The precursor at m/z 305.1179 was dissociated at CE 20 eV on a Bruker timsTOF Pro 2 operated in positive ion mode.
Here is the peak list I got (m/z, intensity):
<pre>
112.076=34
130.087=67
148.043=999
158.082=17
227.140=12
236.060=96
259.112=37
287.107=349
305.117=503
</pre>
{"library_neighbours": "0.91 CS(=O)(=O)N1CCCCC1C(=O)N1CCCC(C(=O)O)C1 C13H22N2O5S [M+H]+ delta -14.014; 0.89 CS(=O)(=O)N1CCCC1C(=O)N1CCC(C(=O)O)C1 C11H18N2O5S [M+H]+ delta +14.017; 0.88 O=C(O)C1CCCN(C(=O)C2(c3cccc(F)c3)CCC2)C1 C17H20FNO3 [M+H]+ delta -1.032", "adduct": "[M+H]+", "neutral_mass": "304.1093", "formula": "C12H20N2O5S", "rdbe": "4", "smiles": "CS(=O)(=O)N1CCCC1C(=O)N1CCCC(C(=O)O)C1"}
